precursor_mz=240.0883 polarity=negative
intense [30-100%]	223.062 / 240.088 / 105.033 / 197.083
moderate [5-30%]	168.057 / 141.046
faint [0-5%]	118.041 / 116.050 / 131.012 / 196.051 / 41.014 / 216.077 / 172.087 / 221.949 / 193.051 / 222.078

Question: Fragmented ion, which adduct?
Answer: [M-H]-
Question: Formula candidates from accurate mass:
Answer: C12H19NS2 (-1.3 ppm), C7H11F4N5 (+2.1 ppm), C11H15NO5 (+2.3 ppm), C8H16FNO6 (-2.4 ppm), C12H11N5O (-3.2 ppm); 6 CHNOPSFCl formulas within 5 ppm
Question: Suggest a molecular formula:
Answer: C12H11N5O
Question: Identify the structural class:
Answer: Organoheterocyclic compounds > Pyrrolopyrimidines
Question: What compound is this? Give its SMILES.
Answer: Nc1nc(=O)c2[nH]cc(Cc3cccnc3)c2[nH]1
Question: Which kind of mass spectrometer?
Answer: Orbitrap ID-X, MSn scans merged into one pseudo-MS2
Question: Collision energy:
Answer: merged NCE 20/30/40/60
